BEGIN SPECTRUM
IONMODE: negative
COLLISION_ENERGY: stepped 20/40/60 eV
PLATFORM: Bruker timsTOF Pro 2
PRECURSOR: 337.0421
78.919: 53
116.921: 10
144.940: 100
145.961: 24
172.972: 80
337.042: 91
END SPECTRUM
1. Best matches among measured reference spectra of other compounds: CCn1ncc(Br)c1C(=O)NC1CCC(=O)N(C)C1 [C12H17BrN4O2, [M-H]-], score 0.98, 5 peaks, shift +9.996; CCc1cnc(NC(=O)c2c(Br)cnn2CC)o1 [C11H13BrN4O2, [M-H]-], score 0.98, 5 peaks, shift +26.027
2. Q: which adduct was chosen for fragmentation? [M-H]-
3. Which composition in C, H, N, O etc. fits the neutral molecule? C12H15BrN6O
4. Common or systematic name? 4-bromo-N-[4-(dimethylamino)pyrimidin-5-yl]-1-ethyl-1H-pyrazole-5-carboxamide
5. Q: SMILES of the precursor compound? n1cnc(N(C)C)c(NC(=O)c2c(Br)cnn2CC)c1
